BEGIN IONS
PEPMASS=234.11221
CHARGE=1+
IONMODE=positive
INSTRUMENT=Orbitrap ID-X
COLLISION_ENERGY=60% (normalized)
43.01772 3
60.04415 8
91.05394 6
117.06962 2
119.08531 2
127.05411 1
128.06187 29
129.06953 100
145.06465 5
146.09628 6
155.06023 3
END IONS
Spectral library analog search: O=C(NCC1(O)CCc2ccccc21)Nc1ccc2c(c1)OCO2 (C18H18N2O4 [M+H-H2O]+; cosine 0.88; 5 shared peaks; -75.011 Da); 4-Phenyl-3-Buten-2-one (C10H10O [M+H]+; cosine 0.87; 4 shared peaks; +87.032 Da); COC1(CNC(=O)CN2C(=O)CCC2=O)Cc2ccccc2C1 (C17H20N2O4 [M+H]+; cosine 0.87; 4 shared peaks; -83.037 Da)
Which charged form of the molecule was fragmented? [M+H]+
Formula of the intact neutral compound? C13H15NO3
Which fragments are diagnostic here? 91.05394 = benzyl/tropylium
How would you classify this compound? Benzenoids / Naphthalenes
Functional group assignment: carboxylic acid; amide; benzene ring
Identify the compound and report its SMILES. CC(=O)NC1(C(=O)O)CCCc2ccccc21
